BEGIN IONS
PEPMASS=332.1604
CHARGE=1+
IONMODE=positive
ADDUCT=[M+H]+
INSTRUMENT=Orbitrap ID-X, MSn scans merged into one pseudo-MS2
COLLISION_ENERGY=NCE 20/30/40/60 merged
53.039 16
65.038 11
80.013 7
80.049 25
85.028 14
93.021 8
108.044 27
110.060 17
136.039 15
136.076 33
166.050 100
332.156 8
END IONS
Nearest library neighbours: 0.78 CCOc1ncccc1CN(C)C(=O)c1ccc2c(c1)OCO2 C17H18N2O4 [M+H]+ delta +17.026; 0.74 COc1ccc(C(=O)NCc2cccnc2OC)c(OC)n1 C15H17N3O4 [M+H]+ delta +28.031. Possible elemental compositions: C17H21N3O4 (-0.2 ppm), C14H25ClF3NO2 (+1.6 ppm), C12H21F4N3O3 (+3.7 ppm), C14H22FN3O5 (-3.7 ppm); 20 CHNOPSFCl formulas within 5 ppm. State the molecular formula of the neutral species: C17H21N3O4. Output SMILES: CCOc1ncccc1CN(C)C(=O)c1ccc(OC)nc1OC.
